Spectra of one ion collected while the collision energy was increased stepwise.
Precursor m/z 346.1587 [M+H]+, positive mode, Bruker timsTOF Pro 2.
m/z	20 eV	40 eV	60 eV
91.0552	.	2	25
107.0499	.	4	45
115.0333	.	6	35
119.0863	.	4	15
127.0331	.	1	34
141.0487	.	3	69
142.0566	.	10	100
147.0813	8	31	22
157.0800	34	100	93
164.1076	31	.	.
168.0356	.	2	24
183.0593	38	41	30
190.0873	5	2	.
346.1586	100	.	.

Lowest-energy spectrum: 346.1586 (C18H24N3O2S+) on top. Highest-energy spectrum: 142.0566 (C6H10N2S+) on top.
- Formula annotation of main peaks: 183.0593 C8H11N2OS+, 168.0356 C7H8N2OS+, 164.1076 C10H14NO+, 157.0800 C7H13N2S+, 147.0813 C10H11O+, 142.0566 C6H10N2S+, 141.0487 C6H9N2S+, 119.0863 C9H11+
- Chemical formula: C18H23N3O2S
- Identify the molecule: 2-(4-hydroxyphenyl)-N-[5-methyl-4-(propan-2-yl)-1,3-thiazol-2-yl]pyrrolidine-1-carboxamide
- Structural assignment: Cc1sc(NC(=O)N2CCCC2c2ccc(O)cc2)nc1C(C)C
